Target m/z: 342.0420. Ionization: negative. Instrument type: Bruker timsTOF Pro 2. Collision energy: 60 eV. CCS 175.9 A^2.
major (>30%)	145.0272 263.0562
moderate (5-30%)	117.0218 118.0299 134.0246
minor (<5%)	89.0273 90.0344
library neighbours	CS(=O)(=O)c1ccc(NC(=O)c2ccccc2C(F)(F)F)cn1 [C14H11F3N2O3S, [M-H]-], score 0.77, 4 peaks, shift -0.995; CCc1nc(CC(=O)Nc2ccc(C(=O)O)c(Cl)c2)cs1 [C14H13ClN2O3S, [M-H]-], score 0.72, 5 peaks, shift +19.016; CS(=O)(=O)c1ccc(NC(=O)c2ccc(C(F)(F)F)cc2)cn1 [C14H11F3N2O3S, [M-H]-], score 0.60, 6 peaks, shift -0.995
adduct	[M-H]-
neutral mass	343.0490
candidate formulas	C15H12F3NO3S (+0.8 ppm), C9H14FN3O8S (+2.1 ppm), C13H6FN7O4 (+8.0 ppm), C12H16F3NO3S2 (-9.0 ppm); 108 CHNOPSFCl formulas within 10 ppm
formula	C15H12F3NO3S
precursor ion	C15H11F3NO3S-
name	N-(4-methanesulfonylphenyl)-3-(trifluoromethyl)benzamide
smiles	CS(=O)(=O)c1ccc(NC(=O)c2cccc(C(F)(F)F)c2)cc1
